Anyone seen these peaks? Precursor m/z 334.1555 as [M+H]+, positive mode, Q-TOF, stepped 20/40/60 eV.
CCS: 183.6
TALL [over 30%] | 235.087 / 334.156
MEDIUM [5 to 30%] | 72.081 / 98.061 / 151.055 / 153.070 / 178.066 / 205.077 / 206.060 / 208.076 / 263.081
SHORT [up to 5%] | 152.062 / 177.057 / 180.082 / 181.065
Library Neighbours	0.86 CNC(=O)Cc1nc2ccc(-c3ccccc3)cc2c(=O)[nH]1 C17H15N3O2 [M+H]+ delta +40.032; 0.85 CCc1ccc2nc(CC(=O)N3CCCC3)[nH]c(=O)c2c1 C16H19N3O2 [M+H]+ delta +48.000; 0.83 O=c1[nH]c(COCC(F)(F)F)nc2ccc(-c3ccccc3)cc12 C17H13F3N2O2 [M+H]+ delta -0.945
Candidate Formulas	C14H25Cl2N5 (-1.4 ppm), C20H19N3O2 (+1.5 ppm), C10H20FN9OS (-4.0 ppm), C12H24ClN7S (-6.1 ppm); 46 CHNOPSFCl formulas within 10 ppm
Formula	C20H19N3O2
Fragments	263.081 C16H11N2O2+; 235.087 C15H11N2O+; 206.060 C14H8NO+; 205.077 C14H9N2+; 98.061 C5H8NO+; 72.081 C4H10N+
Smiles	O=C(Cc1nc2ccc(-c3ccccc3)cc2c(=O)[nH]1)N1CCCC1
